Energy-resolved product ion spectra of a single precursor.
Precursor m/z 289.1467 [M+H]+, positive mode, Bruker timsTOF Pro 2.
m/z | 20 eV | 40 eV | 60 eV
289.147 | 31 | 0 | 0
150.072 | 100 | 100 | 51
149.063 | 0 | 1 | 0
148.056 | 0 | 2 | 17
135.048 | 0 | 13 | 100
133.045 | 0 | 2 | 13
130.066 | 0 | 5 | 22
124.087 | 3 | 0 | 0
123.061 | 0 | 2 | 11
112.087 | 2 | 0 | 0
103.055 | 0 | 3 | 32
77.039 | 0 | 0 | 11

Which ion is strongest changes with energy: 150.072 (C9H9FN+) at the low end, 135.048 (C8H6FN+) at the high end.
Determine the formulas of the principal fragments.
150.072 C9H9FN+; 148.056 C9H7FN+; 135.048 C8H6FN+; 133.045 C9H6F+; 130.066 C9H8N+; 123.061 C8H8F+; 103.055 C8H7+
Empirical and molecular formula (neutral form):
C15H17FN4O
Candidate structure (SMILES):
Cc1cc(NC(=O)CN2CCc3ccc(F)cc32)n(C)n1
Library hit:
N-(1,3-dimethyl-1H-pyrazol-5-yl)-2-(6-fluoro-2,3-dihydro-1H-indol-1-yl)acetamide
